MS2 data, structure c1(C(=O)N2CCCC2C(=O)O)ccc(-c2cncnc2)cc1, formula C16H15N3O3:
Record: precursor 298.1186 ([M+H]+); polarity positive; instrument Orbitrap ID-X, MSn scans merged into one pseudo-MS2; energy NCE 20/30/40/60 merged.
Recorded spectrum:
183.0553 / 1.00
128.0494 / 0.65
146.0599 / 0.20
95.0491 / 0.19
119.0491 / 0.15
155.0602 / 0.14
129.0447 / 0.14
75.0229 / 0.14
77.0385 / 0.13
51.0229 / 0.11
70.0649 / 0.09
91.0542 / 0.08
254.1289 / 0.06
101.0385 / 0.05
173.0710 / 0.04
298.1188 / 0.04
252.1135 / 0.03
105.0447 / 0.03
